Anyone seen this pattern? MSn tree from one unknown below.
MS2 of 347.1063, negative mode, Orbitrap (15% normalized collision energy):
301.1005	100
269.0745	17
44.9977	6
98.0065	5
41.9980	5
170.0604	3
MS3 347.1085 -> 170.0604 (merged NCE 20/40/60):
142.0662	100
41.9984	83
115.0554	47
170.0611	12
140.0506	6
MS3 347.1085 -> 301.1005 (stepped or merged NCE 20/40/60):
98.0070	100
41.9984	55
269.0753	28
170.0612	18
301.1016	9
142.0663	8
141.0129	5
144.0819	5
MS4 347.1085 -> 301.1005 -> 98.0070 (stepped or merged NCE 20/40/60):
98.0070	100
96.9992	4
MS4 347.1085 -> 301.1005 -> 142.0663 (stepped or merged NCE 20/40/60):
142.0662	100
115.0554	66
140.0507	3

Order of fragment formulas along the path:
C17H19N2O4S- -(C6H11NO3S)-> C11H8NO-
C17H19N2O4S- -(CH2O2)-> C16H17N2O2S- -(C12H13NO2)-> C4H4NS-
C17H19N2O4S- -(CH2O2)-> C16H17N2O2S- -(C6H9NO2S)-> C10H8N-
Adduct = [M+HCOO]-
Formula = C16H18N2O2S
Smiles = c1cccc2c1CC(CNC(=O)Nc1cccs1)(OC)C2
